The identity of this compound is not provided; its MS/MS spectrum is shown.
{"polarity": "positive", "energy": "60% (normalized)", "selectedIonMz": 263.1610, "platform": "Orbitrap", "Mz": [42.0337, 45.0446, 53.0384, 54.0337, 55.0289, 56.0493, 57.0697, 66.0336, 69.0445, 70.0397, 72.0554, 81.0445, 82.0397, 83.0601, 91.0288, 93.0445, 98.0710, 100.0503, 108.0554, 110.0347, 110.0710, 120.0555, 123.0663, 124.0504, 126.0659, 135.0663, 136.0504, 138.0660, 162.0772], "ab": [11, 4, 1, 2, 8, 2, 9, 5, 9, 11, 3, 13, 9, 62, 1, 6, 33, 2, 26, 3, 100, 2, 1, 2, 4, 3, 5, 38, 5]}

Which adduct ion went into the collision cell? [M+H]+. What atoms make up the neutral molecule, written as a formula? C12H18N6O. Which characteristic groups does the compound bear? amide, pyrazole. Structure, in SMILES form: Cc1cc(NC(=O)Cn2cncn2)n(C(C)(C)C)n1.
